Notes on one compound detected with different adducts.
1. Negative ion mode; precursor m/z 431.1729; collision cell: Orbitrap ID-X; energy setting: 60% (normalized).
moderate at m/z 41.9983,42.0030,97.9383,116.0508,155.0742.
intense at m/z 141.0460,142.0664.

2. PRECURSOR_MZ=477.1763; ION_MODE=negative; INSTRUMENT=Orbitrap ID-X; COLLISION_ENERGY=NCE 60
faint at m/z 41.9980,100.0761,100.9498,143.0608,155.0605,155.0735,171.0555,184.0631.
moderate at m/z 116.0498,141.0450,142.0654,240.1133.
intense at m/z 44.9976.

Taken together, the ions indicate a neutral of 432.1802 from 431.1729 as [M-H]-, 432.1781 from 477.1763 as [M+HCOO]-.
Q: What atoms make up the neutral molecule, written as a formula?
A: C24H24N4O4
Q: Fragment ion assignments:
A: from the [M-H]- precursor, 142.0664 C10H8N-; 141.0460 C9H5N2-; 116.0508 C8H6N-; 41.9983 CNO-
Q: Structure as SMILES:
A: CC(C)Cc1nnc(-c2cc3ccccc3n2CC(=O)NCc2ccc3c(c2)OCO3)o1
